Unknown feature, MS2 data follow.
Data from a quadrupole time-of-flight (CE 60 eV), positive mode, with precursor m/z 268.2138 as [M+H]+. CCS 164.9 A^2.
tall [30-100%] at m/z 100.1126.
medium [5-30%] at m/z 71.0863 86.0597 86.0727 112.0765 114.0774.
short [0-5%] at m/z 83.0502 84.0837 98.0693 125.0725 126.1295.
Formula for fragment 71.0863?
C5H11+
What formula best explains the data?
C13H25N5O
Index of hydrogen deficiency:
4
Substructures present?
amide
Annotation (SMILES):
[nH]1nnc(CCN(CC(C)(C)C)C(=O)CC(C)C)n1
